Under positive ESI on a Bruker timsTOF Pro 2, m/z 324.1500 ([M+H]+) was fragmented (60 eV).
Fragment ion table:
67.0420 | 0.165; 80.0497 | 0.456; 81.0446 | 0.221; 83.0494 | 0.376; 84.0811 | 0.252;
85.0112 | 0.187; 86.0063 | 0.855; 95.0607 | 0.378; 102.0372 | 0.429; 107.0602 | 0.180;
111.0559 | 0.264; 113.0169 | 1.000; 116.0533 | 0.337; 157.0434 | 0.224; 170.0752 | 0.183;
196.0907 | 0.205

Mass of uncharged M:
323.1416
State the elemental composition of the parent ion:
C14H22N5O2S+
Write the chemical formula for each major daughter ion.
95.0607 C5H7N2+, 83.0494 C5H7O+, 80.0497 C5H6N+
Ion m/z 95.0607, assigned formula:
C5H7N2+
Going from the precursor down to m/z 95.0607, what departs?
C9H15N3O2S
Which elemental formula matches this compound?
C14H21N5O2S
What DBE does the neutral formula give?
7
Functional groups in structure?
aniline nitrogen
Elucidated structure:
Cc1noc(C2CCC(CNc3nc(C(C)(C)C)ns3)O2)n1
